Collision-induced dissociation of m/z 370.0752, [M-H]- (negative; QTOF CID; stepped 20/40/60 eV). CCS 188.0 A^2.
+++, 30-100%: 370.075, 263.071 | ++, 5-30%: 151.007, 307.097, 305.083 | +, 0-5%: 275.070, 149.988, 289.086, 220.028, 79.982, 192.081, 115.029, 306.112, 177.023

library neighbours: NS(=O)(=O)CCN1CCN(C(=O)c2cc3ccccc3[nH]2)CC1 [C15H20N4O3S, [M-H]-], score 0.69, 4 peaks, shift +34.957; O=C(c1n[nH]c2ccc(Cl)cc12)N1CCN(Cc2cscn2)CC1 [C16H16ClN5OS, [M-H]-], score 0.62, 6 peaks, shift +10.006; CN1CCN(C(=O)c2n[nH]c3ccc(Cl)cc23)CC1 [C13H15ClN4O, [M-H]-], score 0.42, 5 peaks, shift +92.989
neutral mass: 371.0819
formula: C14H18ClN5O3S
fragments: 289.086 C14H14ClN4O-; 275.070 C13H12ClN4O-; 263.071 C12H12ClN4O-; 151.007 C7H4ClN2-
rdbe: 8
smiles: NS(=O)(=O)CCN1CCN(C(=O)c2n[nH]c3ccc(Cl)cc23)CC1
